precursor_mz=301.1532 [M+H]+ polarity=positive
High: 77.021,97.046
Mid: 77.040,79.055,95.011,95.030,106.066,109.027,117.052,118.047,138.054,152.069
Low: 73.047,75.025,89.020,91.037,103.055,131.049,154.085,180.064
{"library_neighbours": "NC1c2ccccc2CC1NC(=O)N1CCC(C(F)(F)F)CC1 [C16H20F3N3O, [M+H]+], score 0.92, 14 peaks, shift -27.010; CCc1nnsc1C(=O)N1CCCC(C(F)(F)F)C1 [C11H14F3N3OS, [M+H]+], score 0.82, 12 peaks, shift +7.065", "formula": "C15H19F3N2O", "smiles": "NC(CC(=O)N1CCC(C(F)(F)F)CC1)c1ccccc1", "instrument": "Bruker timsTOF Pro 2", "collision_energy": "60 eV", "ccs": "171.0"}
